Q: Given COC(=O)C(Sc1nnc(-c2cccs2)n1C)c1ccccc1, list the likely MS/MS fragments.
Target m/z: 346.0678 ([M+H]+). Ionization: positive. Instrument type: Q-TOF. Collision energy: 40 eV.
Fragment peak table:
77.0390	8	C6H5+
91.0548	11	C7H7+
93.0707	3	C7H9+
104.0503	3
121.0657	100	C8H9O+
124.0223	5
149.0607	8	C9H9O2+
197.0082	10
Collision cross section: 172.3
